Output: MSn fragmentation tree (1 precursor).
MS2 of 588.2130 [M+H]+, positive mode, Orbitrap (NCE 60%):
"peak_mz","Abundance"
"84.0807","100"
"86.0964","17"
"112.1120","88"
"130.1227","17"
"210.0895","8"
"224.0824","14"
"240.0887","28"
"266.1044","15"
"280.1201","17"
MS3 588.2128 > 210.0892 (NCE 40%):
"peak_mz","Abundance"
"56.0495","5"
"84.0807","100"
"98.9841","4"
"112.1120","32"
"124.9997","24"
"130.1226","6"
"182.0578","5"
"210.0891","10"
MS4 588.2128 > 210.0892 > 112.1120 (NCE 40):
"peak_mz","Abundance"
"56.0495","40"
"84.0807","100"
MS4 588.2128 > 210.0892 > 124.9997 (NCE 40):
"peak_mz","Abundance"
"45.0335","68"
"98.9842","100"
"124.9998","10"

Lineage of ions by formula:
C26H32FN7O6P+ -(C19H15FN6O2)-> C7H17NO4P+ -(H3O4P)-> C7H14N+
C26H32FN7O6P+ -(C19H15FN6O2)-> C7H17NO4P+ -(C5H11N)-> C2H6O4P+
{"formula": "C26H31FN7O6P", "smiles": "CCN(CCCOc1ccc2c(Nc3cc(CC(=O)Nc4cccc(F)c4)[nH]n3)ncnc2c1)CCOP(=O)(O)O", "name": "Barasertib"}
